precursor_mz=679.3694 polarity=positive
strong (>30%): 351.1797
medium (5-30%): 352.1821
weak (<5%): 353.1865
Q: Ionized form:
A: [2M+Na]+
Q: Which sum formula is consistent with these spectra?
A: C18H24N4O2
Q: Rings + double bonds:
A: 9
Q: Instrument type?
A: Bruker timsTOF Pro 2
Q: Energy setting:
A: 20/40/60 eV combined
Q: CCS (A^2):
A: 254.5
